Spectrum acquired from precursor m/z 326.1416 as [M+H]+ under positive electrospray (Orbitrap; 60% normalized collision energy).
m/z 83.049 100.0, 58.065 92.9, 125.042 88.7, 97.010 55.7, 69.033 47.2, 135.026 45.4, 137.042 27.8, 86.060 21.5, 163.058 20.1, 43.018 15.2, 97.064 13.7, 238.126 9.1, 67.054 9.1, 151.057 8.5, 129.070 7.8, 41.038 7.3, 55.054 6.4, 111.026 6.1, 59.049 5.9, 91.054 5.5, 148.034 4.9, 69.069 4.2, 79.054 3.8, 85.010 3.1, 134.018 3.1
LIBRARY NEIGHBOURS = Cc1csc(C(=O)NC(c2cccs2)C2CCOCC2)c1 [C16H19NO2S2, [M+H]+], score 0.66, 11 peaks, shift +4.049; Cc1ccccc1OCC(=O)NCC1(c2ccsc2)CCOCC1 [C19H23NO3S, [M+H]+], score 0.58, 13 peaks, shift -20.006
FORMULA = C16H23NO4S
FRAGMENTS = 137.042 C8H9S+; 135.026 C8H7S+; 125.042 C7H9S+; 97.010 C5H5S+; 86.060 C4H8NO+; 83.049 C5H7O+; 69.033 C4H5O+; 58.065 C3H8N+
SMILES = CC(C)(OC(C)=O)C(=O)NCC1(c2ccsc2)CCOCC1
